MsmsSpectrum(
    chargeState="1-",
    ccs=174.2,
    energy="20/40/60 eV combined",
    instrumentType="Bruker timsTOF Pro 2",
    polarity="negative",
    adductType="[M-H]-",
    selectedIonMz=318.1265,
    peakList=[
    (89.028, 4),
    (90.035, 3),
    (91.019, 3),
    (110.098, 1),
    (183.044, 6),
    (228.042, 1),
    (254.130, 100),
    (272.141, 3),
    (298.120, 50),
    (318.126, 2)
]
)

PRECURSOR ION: C16H17FN3O3-
FRAGMENTS: 298.120 C16H16N3O3-, 254.130 C15H16N3O-, 89.028 C6H3N-
NEUTRAL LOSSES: FH (hydrogen fluoride) to 298.120
FORMULA: C16H18FN3O3
SMILES: N(C(=O)c1ccnn1C(CC)CC)c1cc(C(=O)O)ccc1F
NAME: 4-fluoro-3-[1-(pentan-3-yl)-1H-pyrazole-5-amido]benzoic acid
